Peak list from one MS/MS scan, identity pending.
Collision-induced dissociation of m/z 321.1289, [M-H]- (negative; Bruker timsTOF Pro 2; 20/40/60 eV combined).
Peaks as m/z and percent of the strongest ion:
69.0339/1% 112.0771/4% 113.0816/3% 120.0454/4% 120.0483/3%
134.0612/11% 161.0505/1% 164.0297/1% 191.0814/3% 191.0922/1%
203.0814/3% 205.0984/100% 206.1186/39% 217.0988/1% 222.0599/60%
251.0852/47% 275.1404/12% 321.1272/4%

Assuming [M-H]-, subtracting the adduct gives 321.1289 + 1.0073 = 322.1362 Da for the neutral.
Of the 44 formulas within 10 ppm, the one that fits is C16H22N2O3S (+3.3 ppm, RDBE 7).
Explained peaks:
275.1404 C15H19N2O3-, loss of CH2S
251.0852 C12H15N2O2S-, loss of C4H6O
222.0599 C11H12NO2S-, loss of C5H9NO
205.0984 C11H13N2O2-, loss of C5H8OS
203.0814 C11H11N2O2-, loss of C5H10OS
134.0612 C8H8NO-, loss of C8H13NO2S
120.0454 C7H6NO-, loss of C9H15NO2S
112.0771 C6H10NO-, loss of C10H11NO2S
Annotation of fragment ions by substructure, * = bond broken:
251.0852 *N1CSCC1C(=O)NCc1cccc(OC)c1
222.0599 *SCC(*)C(=O)NCc1cccc(OC)c1
134.0612 *NCc1cccc(OC)c1
120.0454 *NCc1cccc(O*)c1
These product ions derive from O(C)c1cccc(CNC(=O)C2CSCN2C(=O)CCC)c1, molecular formula C16H22N2O3S.
Note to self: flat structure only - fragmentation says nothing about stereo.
